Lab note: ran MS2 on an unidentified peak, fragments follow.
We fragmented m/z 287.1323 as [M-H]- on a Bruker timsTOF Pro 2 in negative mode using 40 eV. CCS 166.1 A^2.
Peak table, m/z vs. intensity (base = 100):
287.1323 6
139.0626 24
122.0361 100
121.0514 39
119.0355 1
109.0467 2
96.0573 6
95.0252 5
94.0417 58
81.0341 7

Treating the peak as [M-H]- leaves a neutral of 287.1323 + 1.0073 = 288.1396 Da.
Elemental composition C15H17FN4O (+3.3 ppm, RDBE 9), picked from 22 formulas within 10 ppm.
MS2 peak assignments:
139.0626 C5H7N4O-, loss of C10H9F
122.0361 C5H4N3O-, loss of C10H12FN
121.0514 C5H5N4-, loss of C10H11FO
96.0573 C4H6N3-, loss of C11H10FNO
81.0341 C5H5O-, loss of C10H11FN4
Fragment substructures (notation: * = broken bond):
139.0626 *NC(=O)CCc1nnc[nH]1
122.0361 *C(=O)CCc1nnc[nH]1
96.0573 *CCc1nnc[nH]1
Structure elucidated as O=C(CCc1nnc[nH]1)NC1CCCc2ccc(F)cc21; its formula is C15H17FN4O.
